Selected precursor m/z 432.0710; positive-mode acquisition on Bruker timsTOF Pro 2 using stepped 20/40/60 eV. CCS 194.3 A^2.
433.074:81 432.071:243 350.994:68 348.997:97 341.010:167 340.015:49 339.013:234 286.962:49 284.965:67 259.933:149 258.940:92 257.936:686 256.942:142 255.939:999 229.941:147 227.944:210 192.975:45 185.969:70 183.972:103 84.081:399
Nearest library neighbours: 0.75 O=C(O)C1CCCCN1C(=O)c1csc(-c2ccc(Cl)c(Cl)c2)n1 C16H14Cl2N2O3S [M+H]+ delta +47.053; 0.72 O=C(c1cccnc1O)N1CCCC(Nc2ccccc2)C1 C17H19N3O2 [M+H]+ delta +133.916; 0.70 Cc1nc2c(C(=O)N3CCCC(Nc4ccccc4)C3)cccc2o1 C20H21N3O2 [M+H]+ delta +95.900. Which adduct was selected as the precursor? [M+H]+. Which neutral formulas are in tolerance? C17H14FN7O2S2 (+0.7 ppm), C21H19Cl2N3OS (+2.6 ppm), C17H14F4N3O4P (-4.8 ppm), C15H17F4NO7S (-5.7 ppm); 281 CHNOPSFCl formulas within 10 ppm. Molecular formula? C21H19Cl2N3OS. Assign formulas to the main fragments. 339.013 C15H13Cl2N2OS+, 284.965 C11H7Cl2N2OS+, 255.939 C10H4Cl2NOS+, 227.944 C9H4Cl2NS+, 84.081 C5H10N+. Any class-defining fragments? 84.081 = tetrahydropyridinium (piperidine type). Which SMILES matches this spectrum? O=C(c1csc(-c2ccc(Cl)c(Cl)c2)n1)N1CCC(Nc2ccccc2)CC1. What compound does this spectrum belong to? 1-[2-(3,4-dichlorophenyl)-1,3-thiazole-4-carbonyl]-N-phenylpiperidin-4-amine.
